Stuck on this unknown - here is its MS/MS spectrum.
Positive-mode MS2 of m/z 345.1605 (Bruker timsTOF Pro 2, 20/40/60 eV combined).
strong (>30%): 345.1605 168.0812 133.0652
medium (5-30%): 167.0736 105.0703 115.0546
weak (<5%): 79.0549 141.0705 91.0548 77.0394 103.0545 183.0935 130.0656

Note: [M+H]+ assumed; M = 345.1605 - 1.0073 = 344.1532 Da.
Entry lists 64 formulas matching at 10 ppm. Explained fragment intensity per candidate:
C15H20N8S +0.2 ppm, 63%
C19H21FN2O3 -1.2 ppm, 95%
C13H22FN6O2P +1.8 ppm, 67%
C22H20N2O2 +2.2 ppm, 94%
Result: C22H20N2O2 (+2.2 ppm, RDBE 14). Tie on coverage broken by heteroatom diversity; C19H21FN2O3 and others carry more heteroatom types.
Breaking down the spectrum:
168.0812 C12H10N+, loss of C10H11NO2
167.0736 C12H9N+, loss of C10H12NO2
133.0652 C9H9O+, loss of C13H12N2O
115.0546 C9H7+, loss of C13H14N2O2
105.0703 C8H9+, loss of C14H12N2O2
91.0548 C7H7+, loss of C15H14N2O2; benzyl/tropylium
79.0549 C6H7+, loss of C16H14N2O2
So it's O=C(NC(c1ccccc1)c1cccnc1)C1OCCc2ccccc21, which fits C22H20N2O2.
